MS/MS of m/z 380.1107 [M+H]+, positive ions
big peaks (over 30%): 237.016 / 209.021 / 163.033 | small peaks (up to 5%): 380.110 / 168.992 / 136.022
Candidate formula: C17H21N3O3S2
Annotated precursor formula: C17H22N3O3S2+
Elucidated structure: C1(NC(=O)COC(=O)CSc2ncnc3sc(C)c(C)c23)CCCC1
MS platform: Bruker timsTOF Pro 2
Which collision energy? stepped 20/40/60 eV
